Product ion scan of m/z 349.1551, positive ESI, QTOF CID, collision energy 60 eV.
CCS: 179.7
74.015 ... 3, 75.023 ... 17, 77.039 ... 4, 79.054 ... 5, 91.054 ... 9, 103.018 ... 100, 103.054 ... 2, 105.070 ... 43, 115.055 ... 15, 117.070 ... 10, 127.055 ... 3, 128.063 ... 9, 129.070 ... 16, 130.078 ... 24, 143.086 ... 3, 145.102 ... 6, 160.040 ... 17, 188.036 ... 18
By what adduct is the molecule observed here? [M+H]+. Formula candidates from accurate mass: C21H20N2O3 (+1.2 ppm), C13H25ClN6OS (-6.0 ppm), C13H27ClF2N2O2S (+8.2 ppm); 69 CHNOPSFCl formulas within 10 ppm. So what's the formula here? C21H20N2O3. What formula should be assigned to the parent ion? C21H21N2O3+. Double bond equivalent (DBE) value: 13. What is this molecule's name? 2-methyl-5-[2-(4-methylphenyl)pyrrolidine-1-carbonyl]-2,3-dihydro-1H-isoindole-1,3-dione. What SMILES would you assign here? Cc1ccc(C2CCCN2C(=O)c2ccc3c(c2)C(=O)N(C)C3=O)cc1.
